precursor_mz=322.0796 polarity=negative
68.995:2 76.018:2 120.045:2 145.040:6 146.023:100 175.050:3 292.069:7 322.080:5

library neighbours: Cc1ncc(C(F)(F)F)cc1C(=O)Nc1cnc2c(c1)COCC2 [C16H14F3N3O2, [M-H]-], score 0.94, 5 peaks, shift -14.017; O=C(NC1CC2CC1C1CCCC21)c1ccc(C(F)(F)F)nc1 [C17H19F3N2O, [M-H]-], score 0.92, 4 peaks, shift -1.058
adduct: [M-H]-
neutral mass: 323.0882
formula: C15H12F3N3O2
precursor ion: C15H11F3N3O2-
fragments: 292.069 C14H9F3N3O-; 146.023 C6H3F3N-; 145.040 C8H5N2O-
rdbe: 10
groups: amide; pyridine; trifluoromethyl
smiles: O=C(Nc1cnc2c(c1)COCC2)c1ccc(C(F)(F)F)nc1
instrument: Bruker timsTOF Pro 2
collision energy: 40 eV
ccs: 182.3
